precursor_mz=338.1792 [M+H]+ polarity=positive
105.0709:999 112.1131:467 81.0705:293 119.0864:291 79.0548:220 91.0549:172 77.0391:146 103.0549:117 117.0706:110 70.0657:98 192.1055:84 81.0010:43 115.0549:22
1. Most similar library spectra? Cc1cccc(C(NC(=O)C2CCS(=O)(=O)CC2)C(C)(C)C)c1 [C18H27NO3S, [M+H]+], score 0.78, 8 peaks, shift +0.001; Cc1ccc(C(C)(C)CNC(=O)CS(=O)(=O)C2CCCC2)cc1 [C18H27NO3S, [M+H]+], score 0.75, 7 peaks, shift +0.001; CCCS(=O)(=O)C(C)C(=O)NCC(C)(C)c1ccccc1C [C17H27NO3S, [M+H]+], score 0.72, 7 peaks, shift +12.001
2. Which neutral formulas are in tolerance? C18H25ClFN3 (-0.5 ppm), C18H27NO3S (+2.3 ppm), C13H25F2N5OS (-8.5 ppm), C15H23N5O4 (-9.1 ppm); 29 CHNOPSFCl formulas within 10 ppm
3. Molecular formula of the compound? C18H27NO3S
4. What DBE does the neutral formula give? 6
5. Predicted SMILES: C1(S(C)(=O)=O)CCCCC1N(C)C(=O)CCc1ccc(C)cc1
6. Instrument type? Bruker timsTOF Pro 2
7. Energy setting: 60 eV
8. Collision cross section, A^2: 176.3
